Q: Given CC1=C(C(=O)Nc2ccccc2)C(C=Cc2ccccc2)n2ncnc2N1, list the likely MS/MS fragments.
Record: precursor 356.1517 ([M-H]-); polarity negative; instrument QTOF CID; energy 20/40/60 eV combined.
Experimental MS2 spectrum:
s, above 30% of base peak at m/z 237.1151, 264.1022, 356.1524.
m, 5-30% at m/z 133.0521, 146.0599, 173.0472, 249.0788, 263.0945.
Collision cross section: 192.8
